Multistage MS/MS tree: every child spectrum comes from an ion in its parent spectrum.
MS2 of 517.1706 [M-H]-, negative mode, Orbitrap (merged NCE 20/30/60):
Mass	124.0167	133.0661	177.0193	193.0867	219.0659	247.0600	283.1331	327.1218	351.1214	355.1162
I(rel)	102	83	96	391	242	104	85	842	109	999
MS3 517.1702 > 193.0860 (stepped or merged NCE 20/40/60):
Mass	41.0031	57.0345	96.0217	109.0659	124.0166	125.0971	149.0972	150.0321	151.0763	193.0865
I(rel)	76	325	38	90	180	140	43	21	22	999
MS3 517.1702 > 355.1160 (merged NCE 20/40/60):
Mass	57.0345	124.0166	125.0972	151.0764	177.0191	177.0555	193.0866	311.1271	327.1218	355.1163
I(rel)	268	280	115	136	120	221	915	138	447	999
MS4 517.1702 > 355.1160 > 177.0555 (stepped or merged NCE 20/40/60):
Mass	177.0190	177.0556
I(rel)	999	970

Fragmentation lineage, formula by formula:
C26H29O11- -(C15H16O8)-> C11H13O3-
C26H29O11- -(C6H10O5)-> C20H19O6-
Neutral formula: C26H30O11. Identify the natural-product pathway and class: Shikimates and Phenylpropanoids / Flavonoids / Dihydroflavonols. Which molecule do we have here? Phellamurin. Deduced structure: c1cc(O)ccc1C1Oc2c(CC=C(C)C)c(OC3OC(CO)C(O)C(O)C3O)cc(O)c2C(=O)C1O. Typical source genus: Phellodendron.
